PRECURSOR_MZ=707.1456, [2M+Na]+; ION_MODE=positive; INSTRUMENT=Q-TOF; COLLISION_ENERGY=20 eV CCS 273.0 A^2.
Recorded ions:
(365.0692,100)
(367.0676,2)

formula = C16H14N4O3S
